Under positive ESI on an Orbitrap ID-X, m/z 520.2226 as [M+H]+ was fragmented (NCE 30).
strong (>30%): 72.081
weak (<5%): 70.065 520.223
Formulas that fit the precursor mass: C27H30ClN7O2 (+0.7 ppm), C15H32F6N7O4P (-0.8 ppm), C17H37Cl2FN9O2P (-3.0 ppm), C15H33N7O13 (+3.3 ppm), C21H38Cl2F3N5S (-4.6 ppm); 155 CHNOPSFCl formulas within 5 ppm. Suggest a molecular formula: C27H30ClN7O2. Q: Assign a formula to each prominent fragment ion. 72.081 C4H10N+. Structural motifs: amide; methoxy; tertiary amine; aniline nitrogen; benzene ring; indole; pyrimidine. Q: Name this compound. Mutant EGFR inhibitor. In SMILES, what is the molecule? C=CC(=O)Nc1cc(Nc2ncc(Cl)c(-c3c[nH]c4ccccc34)n2)c(OC)cc1N(C)CCN(C)C.
